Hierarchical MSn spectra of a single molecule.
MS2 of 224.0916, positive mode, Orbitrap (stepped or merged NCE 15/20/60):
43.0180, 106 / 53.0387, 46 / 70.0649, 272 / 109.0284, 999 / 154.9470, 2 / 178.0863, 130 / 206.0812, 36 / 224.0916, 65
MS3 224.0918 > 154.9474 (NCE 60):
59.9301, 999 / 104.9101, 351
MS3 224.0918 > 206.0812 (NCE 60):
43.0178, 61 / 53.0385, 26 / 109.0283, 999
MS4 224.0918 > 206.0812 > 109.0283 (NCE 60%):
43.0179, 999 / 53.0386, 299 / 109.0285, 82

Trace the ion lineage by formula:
C11H14NO4+ -(H2O)-> C11H12NO3+ -(C5H7NO)-> C6H5O2+
{"adduct": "[M+H]+", "formula": "C11H13NO4", "smiles": "Cc1occc1C(=O)NC1(C(=O)O)CCC1"}
